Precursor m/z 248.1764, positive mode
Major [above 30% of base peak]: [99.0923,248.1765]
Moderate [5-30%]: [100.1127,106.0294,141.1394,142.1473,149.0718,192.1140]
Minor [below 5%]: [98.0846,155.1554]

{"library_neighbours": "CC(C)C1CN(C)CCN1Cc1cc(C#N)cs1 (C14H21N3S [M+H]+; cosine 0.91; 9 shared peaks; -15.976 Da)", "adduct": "[M+H]+", "candidate_formulas": "C11H22FN3O2 (-1.9 ppm), C14H21N3O (+2.7 ppm), C7H18FN9 (+8.9 ppm); 5 CHNOPSFCl formulas within 10 ppm", "formula": "C14H21N3O", "precursor_ion": "C14H22N3O+", "smiles": "CC(C)C1CN(C)CCN1Cc1ccc(C#N)o1", "instrument": "Bruker timsTOF Pro 2", "collision_energy": "20 eV", "ccs": "161.2"}
